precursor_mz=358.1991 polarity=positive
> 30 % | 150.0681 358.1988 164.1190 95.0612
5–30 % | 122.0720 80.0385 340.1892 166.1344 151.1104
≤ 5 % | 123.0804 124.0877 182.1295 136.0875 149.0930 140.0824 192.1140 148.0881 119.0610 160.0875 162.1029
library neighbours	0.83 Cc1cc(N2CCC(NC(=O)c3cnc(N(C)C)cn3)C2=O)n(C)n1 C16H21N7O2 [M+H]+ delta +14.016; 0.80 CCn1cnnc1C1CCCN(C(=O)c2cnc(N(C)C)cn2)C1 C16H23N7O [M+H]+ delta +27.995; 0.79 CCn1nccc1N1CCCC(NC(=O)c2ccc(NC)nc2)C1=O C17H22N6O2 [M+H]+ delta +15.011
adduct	[M+H]+
formula	C17H23N7O2
smiles	Cc1cc(N2CCCC(NC(=O)c3cnc(N(C)C)cn3)C2=O)n(C)n1
name	N-[1-(1,3-dimethyl-1H-pyrazol-5-yl)-2-oxopiperidin-3-yl]-5-(dimethylamino)pyrazine-2-carboxamide
instrument	Bruker timsTOF Pro 2
collision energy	stepped 20/40/60 eV
ccs	192.2
